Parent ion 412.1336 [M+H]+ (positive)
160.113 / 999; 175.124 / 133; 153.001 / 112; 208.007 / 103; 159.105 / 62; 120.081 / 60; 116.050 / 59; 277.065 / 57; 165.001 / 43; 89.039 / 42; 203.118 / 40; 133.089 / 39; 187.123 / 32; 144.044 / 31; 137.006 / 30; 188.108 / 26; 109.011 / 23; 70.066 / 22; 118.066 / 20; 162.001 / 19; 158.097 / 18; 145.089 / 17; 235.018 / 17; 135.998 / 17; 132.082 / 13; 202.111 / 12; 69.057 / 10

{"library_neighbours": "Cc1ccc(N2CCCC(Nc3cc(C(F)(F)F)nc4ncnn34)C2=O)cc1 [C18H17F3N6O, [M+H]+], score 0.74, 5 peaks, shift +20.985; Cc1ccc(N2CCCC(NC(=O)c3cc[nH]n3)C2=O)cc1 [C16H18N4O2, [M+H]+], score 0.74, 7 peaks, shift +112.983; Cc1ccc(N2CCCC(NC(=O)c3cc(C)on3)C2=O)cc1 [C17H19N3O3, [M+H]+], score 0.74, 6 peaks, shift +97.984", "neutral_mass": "411.1253", "formula": "C21H21N3O4S", "fragments": "208.007 C9H6NO3S+, 175.124 C11H15N2+, 165.001 C8H5O2S+, 160.113 C11H14N+, 159.105 C11H13N+, 153.001 C7H5O2S+, 120.081 C8H10N+, 116.050 C8H6N+", "smiles": "Cc1ccc(N2CCCC(NS(=O)(=O)c3ccccc3-c3ccno3)C2=O)cc1", "instrument": "Bruker timsTOF Pro 2", "collision_energy": "40 eV", "ccs": "193.5"}
